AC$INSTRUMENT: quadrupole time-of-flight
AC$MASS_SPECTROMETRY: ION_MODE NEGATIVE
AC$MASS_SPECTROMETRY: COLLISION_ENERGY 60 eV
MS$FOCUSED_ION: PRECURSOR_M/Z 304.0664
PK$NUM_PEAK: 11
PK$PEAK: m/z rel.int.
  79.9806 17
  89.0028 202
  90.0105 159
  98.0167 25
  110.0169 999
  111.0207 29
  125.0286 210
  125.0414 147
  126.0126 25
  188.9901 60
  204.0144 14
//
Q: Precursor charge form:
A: [M-H]-
Q: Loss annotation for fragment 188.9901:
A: C6H11O2
Q: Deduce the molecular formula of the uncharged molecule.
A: C12H16FNO5S
Q: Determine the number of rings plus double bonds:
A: 5
Q: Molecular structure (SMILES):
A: COc1cc(S(=O)(=O)NC(C(=O)O)C(C)C)ccc1F
Q: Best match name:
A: (2R)-2-(4-fluoro-3-methoxybenzenesulfonamido)-3-methylbutanoic acid
